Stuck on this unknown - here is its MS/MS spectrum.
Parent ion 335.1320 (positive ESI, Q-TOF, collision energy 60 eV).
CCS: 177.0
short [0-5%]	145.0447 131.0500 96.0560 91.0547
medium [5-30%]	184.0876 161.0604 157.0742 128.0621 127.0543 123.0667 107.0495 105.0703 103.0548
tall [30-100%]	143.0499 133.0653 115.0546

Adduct [M+H]+ -> M = 335.1320 - 1.0073 = 334.1247 Da
68 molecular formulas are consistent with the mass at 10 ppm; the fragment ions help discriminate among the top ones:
C9H16F2N10S -0.3 ppm, 100%
C11H14N10O3 -0.9 ppm, 100%
C16H16F2N4O2 +1.8 ppm, 100%
Both C16H16F2N4O2 and C11H14N10O3 account for the product ions equally. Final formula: C16H16F2N4O2 (+1.8 ppm, RDBE 10).
Interpreting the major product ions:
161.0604 C10H9O2+, loss of C6H8F2N4
133.0653 C9H9O+, loss of C7H8F2N4O
115.0546 C9H7+, loss of C7H10F2N4O2
107.0495 C7H7O+, loss of C9H10F2N4O
105.0703 C8H9+, loss of C8H8F2N4O2
Which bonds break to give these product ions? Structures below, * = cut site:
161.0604 *Oc1ccc(C2CC2C(*)=O)cc1
133.0653 *Oc1ccc(C2CC2*)cc1
115.0546 *c1ccc(C2CC2*)cc1
The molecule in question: rac-7-[(1R,2R)-2-[4-(difluoromethoxy)phenyl]cyclopropanecarbonyl]-5H,6H,7H,8H-[1,2,4]triazolo[1,5-a]pyrazine (C16H16F2N4O2), SMILES O=C(C1CC1c1ccc(OC(F)F)cc1)N1CCn2ncnc2C1.
Similar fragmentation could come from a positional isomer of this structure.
